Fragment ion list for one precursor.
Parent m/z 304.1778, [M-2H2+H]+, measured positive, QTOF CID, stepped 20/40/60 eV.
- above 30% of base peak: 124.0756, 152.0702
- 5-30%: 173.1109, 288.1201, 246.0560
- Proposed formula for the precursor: C15H22N5O2+
- Annotate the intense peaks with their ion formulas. 152.0702 C8H10NO2+, 124.0756 C7H10NO+
- Write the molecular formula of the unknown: C15H25N5O2
- Compute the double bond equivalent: 6
- What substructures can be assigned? urea; pyrrolidine
- Can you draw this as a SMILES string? CCn1nc(C)c(CNC(=O)N2CCCC2C2CCCO2)n1
